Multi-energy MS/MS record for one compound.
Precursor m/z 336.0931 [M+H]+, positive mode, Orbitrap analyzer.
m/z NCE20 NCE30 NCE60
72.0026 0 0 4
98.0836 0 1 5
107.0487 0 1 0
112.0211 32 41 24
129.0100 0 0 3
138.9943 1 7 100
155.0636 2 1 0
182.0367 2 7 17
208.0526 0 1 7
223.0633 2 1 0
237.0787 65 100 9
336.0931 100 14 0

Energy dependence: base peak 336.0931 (C16H19ClN3OS+) at low CE -> 138.9943 (C7H4ClO+) at high CE.
{"fragments": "237.0787 C12H14ClN2O+, 182.0367 C9H9ClNO+, 138.9943 C7H4ClO+, 112.0211 C5H6NS+", "formula": "C16H18ClN3OS", "smiles": "Cc1csc(CN2CCN(C(=O)c3cccc(Cl)c3)CC2)n1"}
